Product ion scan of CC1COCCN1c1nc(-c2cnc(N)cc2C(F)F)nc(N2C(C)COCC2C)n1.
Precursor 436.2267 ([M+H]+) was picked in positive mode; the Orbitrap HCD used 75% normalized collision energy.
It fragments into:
[56.0493, 37](C3H6N+) [69.0445, 86] [72.0441, 39](C3H6NO+) [83.0602, 50] [148.0503, 28] [150.0463, 27] [170.0527, 71] [172.0619, 41](C8H6N5+) [190.0522, 53] [192.0682, 100] [195.0479, 43] [225.0849, 37] [238.0905, 62] [252.1066, 24] [376.1708, 35](C17H20F2N7O+) [436.2277, 28](C20H28F2N7O2+)
